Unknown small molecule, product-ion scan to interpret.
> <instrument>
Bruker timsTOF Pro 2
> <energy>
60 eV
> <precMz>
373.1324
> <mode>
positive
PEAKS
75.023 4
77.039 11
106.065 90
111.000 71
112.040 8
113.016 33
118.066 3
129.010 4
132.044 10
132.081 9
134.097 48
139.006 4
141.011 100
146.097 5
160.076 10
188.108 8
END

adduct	[M+H]+
neutral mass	372.1241
precursor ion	C20H22ClN2O3+
fragments	141.011 C7H6ClO+, 134.097 C9H12N+, 113.016 C6H6Cl+, 111.000 C6H4Cl+, 106.065 C7H8N+
diagnostic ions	77.039 = phenyl
formula	C20H21ClN2O3
rdbe	11
groups	amide, benzene ring, aryl chloride
smiles	O=C(COc1cccc(Cl)c1)NCCC(=O)N1CCCc2ccccc21
name	2-(3-chlorophenoxy)-N-[3-oxo-3-(1,2,3,4-tetrahydroquinolin-1-yl)propyl]acetamide
